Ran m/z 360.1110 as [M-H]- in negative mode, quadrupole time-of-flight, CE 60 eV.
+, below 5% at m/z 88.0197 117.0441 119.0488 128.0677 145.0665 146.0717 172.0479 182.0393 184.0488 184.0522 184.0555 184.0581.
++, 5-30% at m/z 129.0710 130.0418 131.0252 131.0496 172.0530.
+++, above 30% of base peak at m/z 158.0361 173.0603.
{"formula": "C19H15N5O3", "smiles": "Cc1ccc2c(=O)cc(C(=O)Nc3ccc(-n4ncnn4)cc3)oc2c1C", "name": "7,8-dimethyl-4-oxo-N-[4-(2H-1,2,3,4-tetrazol-2-yl)phenyl]-4H-chromene-2-carboxamide"}
